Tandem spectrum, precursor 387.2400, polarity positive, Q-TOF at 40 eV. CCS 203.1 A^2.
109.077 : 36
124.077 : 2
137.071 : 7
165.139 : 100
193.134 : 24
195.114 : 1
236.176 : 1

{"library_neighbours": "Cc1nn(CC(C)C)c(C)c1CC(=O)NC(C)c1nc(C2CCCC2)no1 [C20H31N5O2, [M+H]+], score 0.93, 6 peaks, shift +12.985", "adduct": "[M+H]+", "neutral_mass": "386.2318", "candidate_formulas": "C21H30N4O3 (+2.4 ppm), C19H27FN8 (-4.0 ppm), C17H34F3N2O2P (+4.5 ppm), C20H34O7 (+5.9 ppm), C18H36F2O4S (+6.4 ppm); 52 CHNOPSFCl formulas within 10 ppm", "formula": "C21H30N4O3", "groups": "amide; methoxy; benzene ring; pyrazole", "smiles": "COc1ccc(NC(=O)CN(C)C(=O)Cc2c(C)nn(CC(C)C)c2C)cc1", "name": "2-{2-[3,5-dimethyl-1-(2-methylpropyl)-1H-pyrazol-4-yl]-N-methylacetamido}-N-(4-methoxyphenyl)acetamide"}
